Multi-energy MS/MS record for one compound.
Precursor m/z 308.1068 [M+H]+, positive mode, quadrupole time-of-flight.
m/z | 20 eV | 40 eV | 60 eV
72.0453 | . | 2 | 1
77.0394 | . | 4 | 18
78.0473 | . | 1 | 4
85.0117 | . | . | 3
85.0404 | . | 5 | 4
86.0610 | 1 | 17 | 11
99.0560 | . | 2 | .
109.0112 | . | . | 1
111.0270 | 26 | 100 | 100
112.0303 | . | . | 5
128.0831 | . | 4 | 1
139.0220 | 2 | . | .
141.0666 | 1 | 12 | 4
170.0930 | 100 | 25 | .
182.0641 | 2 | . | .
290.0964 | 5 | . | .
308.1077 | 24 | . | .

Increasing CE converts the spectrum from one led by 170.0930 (C7H12N3O2+) to one led by 111.0270 (C6H7S+).
{"fragments": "170.0930 C7H12N3O2+; 141.0666 C6H9N2O2+; 111.0270 C6H7S+; 86.0610 C4H8NO+", "formula": "C14H17N3O3S", "smiles": "C1(c2nnc(C)o2)CN(C(=O)C(C)c2ccsc2)CCO1"}
